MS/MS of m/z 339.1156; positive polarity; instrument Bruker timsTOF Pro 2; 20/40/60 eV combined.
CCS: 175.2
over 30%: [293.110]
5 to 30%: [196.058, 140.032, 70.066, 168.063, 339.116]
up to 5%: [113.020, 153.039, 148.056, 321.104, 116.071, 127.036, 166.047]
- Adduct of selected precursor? [M+H]+
- Formula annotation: C16H16F2N2O4
- Hallmark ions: 70.066 = pyrrolinium (proline/pyrrolidine immonium)
- Report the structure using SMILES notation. O=C(O)C1CCCN1C(=O)C1CCN(c2ccc(F)c(F)c2)C1=O
